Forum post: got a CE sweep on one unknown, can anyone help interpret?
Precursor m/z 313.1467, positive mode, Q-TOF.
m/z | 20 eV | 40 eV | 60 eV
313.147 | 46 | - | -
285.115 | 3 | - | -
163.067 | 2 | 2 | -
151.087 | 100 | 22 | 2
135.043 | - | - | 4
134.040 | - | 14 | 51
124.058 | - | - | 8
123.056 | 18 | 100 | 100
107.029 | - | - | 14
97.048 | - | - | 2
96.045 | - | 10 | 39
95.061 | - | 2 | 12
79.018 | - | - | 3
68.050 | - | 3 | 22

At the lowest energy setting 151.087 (C8H11N2O+) is the base peak; at the highest, 123.056 (C6H7N2O+) is.
Q: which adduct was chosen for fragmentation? [M+H]+. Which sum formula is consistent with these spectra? C17H17FN4O. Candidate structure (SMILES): CCOc1ncnc2c1CN(Cc1cc(C#N)ccc1F)CC2.
